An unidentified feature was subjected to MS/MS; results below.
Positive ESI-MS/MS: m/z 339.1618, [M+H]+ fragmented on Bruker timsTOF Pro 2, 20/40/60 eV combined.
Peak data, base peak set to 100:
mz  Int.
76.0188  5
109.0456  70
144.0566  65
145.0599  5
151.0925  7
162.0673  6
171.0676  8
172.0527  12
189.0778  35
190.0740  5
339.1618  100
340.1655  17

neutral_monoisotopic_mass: 338.1543
Peak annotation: 189.0778 C9H9N4O+; 172.0527 C9H6N3O+; 109.0456 C7H6F+
Key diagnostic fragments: 109.0456 = fluorobenzyl
Which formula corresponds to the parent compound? C19H19FN4O
Propose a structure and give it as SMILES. CC(C)(CNC(=O)c1cc(-n2cccn2)ccn1)c1ccc(F)cc1
